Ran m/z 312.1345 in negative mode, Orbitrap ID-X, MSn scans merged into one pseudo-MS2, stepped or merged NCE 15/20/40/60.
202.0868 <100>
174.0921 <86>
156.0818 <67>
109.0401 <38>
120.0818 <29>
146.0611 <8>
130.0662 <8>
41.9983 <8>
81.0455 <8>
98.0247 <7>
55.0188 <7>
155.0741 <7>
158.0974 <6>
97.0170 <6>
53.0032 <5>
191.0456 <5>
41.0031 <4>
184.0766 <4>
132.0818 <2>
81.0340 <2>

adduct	[M-H]-
candidate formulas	C11H20N7O2P (+0.5 ppm), C10H16FN9O2 (+2.2 ppm), C17H19N3O3 (-2.8 ppm), C8H21FN7O3P (-3.1 ppm), C9H21ClFN7O2 (-3.7 ppm); 17 CHNOPSFCl formulas within 5 ppm
formula	C17H19N3O3
precursor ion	C17H18N3O3-
fragments	202.0868 C12H12NO2-; 174.0921 C11H12NO-; 156.0818 C11H10N-; 146.0611 C9H8NO-; 130.0662 C9H8N-; 120.0818 C8H10N-; 109.0401 C5H5N2O-; 41.9983 CNO-
name	N-(2,4-dimethylphenyl)-4-[2-(2-furylmethylene)hydrazino]-4-oxobutanamide
smiles	Cc1ccc(NC(=O)CCC(=O)NN=Cc2ccco2)c(C)c1
